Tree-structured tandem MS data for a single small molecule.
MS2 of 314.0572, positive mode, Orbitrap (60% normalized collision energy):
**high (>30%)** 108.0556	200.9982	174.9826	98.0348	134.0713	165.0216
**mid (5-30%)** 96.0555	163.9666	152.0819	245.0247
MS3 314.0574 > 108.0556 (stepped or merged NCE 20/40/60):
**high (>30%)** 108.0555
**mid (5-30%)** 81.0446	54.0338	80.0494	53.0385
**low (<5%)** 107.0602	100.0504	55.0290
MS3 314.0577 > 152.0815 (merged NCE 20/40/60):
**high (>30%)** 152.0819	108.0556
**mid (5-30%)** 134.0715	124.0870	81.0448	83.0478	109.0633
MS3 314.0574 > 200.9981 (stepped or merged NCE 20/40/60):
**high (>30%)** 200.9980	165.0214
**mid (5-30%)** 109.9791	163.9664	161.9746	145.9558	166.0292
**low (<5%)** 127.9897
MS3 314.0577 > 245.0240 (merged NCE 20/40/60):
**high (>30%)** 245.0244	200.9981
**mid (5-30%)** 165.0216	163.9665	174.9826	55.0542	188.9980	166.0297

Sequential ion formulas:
C12H14Cl2N5O+ -(C7H8Cl2N2O)-> C5H6N3+
C12H14Cl2N5O+ -(C5H4Cl2N2)-> C7H10N3O+
C12H14Cl2N5O+ -(C4H7N3O)-> C8H7Cl2N2+
C12H14Cl2N5O+ -(C2H3N3)-> C10H11Cl2N2O+
Note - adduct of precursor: [M+H]+. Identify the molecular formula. C12H13Cl2N5O. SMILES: Clc1cnc(NCC2CCC(c3ncn[nH]3)O2)c(Cl)c1.
